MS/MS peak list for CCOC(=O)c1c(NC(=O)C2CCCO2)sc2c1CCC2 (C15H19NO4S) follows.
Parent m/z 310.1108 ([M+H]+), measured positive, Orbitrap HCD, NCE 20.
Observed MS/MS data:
71.0491, 233 [C4H7O+]
166.0322, 35 [C8H8NOS+]
167.0855, 53
194.0268, 25 [C9H8NO2S+]
212.0740, 425 [C10H14NO2S+]
241.0717, 26
246.0585, 63 [C13H12NO2S+]
264.0688, 1000 [C13H14NO3S+]
310.1105, 196 [C15H20NO4S+]
